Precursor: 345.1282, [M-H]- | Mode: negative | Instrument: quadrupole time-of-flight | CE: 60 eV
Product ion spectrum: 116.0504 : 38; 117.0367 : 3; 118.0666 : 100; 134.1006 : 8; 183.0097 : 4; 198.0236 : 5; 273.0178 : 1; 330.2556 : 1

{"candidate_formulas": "C9H24FN6O3PS (+0.7 ppm), C18H22N2O3S (+1.0 ppm), C21H18F4 (+2.9 ppm); 77 CHNOPSFCl formulas within 10 ppm", "formula": "C18H22N2O3S", "smiles": "CC(C)C(CNS(=O)(=O)c1ccc2c(c1)CCO2)c1cccnc1"}
